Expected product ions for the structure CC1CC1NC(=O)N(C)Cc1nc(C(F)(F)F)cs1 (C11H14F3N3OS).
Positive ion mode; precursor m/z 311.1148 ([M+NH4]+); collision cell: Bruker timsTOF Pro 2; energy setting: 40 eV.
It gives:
82.0678|0.03,89.0380|0.02,96.0825|0.02,125.0161|0.42,
141.1062|0.03,153.0114|1.00
